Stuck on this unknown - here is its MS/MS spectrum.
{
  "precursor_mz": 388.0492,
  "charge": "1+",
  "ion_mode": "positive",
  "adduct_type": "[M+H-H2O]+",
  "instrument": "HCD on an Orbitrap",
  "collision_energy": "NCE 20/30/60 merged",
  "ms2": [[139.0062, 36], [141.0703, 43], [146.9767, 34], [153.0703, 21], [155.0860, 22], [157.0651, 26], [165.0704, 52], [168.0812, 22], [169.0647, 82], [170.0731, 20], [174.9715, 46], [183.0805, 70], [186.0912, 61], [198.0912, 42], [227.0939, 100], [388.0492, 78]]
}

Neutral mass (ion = [M+H-H2O]+): 388.0492 + 17.0033 = 405.0525 Da.
Entry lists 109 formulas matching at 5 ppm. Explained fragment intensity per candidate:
C14H18Cl2N5O3P +0.1 ppm, 100%
C13H12N9O3PS +0.9 ppm, 100%
C20H17Cl2NO4 -2.4 ppm, 100%
Tied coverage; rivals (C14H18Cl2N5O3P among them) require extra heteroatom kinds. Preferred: C20H17Cl2NO4, -2.4 ppm, RDBE 12.
Formulas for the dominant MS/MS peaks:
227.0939 C14H13NO2+, loss of C6H3Cl2O
198.0912 C13H12NO+, loss of C7H4Cl2O2
186.0912 C12H12NO+, loss of C8H4Cl2O2
174.9715 C7H5Cl2O+, loss of C13H11NO2
169.0647 C12H9O+, loss of C8H7Cl2NO2
146.9767 C6H5Cl2+, loss of C14H11NO3
141.0703 C11H9+, loss of C9H7Cl2NO3
Result: 2-(2,4-dichlorophenoxy)-N-{2-[4-(furan-2-yl)phenyl]-2-hydroxyethyl}acetamide | C20H17Cl2NO4 | O=C(COc1ccc(Cl)cc1Cl)NCC(O)c1ccc(-c2ccco2)cc1
Closely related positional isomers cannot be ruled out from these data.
